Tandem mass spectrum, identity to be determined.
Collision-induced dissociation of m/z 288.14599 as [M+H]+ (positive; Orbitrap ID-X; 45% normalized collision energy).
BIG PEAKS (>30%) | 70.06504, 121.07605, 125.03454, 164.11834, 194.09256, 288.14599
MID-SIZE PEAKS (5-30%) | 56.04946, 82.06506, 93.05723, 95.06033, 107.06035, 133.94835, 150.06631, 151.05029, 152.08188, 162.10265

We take [M+H]+, so the intact neutral weighs 288.14599 - 1.0073 = 287.1387 Da.
There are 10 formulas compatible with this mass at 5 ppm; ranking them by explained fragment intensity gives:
C14H17N5O2 +1.7 ppm, 98%
C11H18FN5O3 -2.3 ppm, 98%
C12H22N3O3P -4.1 ppm, 98%
C13H22ClN3O2 -4.7 ppm, 77%
C9H18ClN9 +4.7 ppm, 69%
Parsimony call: C14H17N5O2 (+1.7 ppm, RDBE 9) beats C11H18FN5O3, which covers the fragments equally but needs more heteroatom kinds.
Product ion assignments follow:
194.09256 C9H12N3O2+, loss of C5H6N2
164.11834 C9H14N3+, loss of C5H4N2O2
125.03454 C5H5N2O2+, loss of C9H13N3
121.07605 C7H9N2+, loss of C7H9N3O2
70.06504 C4H8N+, loss of C10H10N4O2
Formula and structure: C14H17N5O2; Cn1c(C(=O)N2CCN(c3ccncc3)CC2)c[nH]c1=O
